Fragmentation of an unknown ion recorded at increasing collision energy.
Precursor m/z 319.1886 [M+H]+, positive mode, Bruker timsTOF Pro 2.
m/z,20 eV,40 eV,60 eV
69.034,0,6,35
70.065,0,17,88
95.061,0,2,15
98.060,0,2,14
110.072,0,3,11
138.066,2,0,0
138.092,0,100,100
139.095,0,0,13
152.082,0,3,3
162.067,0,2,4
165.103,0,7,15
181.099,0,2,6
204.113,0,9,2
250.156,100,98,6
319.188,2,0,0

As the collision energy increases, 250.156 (C13H20N3O2+) gives way to 138.092 (C8H12NO+) as the dominant ion.
Q: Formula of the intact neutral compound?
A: C15H22N6O2
Q: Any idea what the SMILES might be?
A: CC(C)c1nc(C2CCCN2C(=O)CCCn2cncn2)no1
